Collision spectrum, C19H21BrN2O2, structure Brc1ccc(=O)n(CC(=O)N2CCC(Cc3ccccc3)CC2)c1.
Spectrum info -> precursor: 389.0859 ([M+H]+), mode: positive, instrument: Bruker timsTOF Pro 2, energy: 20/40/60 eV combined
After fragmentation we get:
79.0422 6 C5H5N+
157.9610 21 C5H5BrN+
176.1441 100 C12H18N+
185.9557 27 C6H5BrNO+
213.9506 34 C7H5BrNO2+
Collision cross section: 186.3
